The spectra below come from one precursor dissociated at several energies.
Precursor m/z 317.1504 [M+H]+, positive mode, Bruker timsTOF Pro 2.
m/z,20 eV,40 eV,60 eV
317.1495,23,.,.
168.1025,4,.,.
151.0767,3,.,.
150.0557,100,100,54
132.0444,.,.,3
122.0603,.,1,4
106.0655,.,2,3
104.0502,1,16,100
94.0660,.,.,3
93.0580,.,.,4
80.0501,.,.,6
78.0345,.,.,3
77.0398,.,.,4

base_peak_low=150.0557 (C8H8NO2+); base_peak_high=104.0502 (C7H6N+)
Major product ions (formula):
150.0557 C8H8NO2+, 104.0502 C7H6N+
What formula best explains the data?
C17H20N2O4
SMILES:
O=C(O)C(Cc1ccncc1)NC(=O)C12CC1COC21CCC1
